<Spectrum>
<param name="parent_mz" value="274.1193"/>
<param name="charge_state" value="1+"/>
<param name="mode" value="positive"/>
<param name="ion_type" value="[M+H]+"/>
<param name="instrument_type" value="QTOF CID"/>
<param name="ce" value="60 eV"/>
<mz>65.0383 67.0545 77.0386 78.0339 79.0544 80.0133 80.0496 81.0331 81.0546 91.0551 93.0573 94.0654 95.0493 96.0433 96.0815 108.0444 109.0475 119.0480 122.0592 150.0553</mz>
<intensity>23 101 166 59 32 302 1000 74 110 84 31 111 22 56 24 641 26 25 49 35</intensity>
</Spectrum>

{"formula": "C14H15N3O3", "precursor_ion": "C14H16N3O3+", "rdbe": "9", "groups": "amide; pyridine", "smiles": "o1nc2c(c1C(=O)NCc1ncccc1O)CCCC2"}
